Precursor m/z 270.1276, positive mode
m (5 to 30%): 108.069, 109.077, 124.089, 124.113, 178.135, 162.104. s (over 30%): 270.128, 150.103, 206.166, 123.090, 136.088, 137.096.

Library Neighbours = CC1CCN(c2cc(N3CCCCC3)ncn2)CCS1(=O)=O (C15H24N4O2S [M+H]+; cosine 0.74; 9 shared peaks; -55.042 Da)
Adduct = [M+H]+
Neutral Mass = 269.1198
Candidate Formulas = C12H19N3O2S (+2.0 ppm), C9H18ClF2N5 (-5.8 ppm), C8H19N3O7 (-7.3 ppm), C14H20ClNO2 (+7.7 ppm); 18 CHNOPSFCl formulas within 10 ppm
Formula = C12H19N3O2S
Groups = sulfone, pyrimidine
Smiles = Cc1cc(N2CCS(=O)(=O)CC(C)C2)nc(C)n1
Instrument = Bruker timsTOF Pro 2
Collision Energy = 40 eV
Ccs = 160.0
